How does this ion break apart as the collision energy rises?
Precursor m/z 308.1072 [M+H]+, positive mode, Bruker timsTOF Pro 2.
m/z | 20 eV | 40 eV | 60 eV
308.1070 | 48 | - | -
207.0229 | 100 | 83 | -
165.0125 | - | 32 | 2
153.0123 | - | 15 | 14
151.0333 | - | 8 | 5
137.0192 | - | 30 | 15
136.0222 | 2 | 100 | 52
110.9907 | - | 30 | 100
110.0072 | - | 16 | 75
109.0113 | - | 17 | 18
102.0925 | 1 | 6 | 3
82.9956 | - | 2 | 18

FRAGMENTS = 207.0229 C9H7N2O2S+; 165.0125 C7H5N2OS+; 153.0123 C6H5N2OS+; 137.0192 C6H5N2S+; 82.9956 C4H3S+
FORMULA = C14H17N3O3S
SMILES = CC1COCCN1C(=O)CCc1nnc(-c2ccsc2)o1
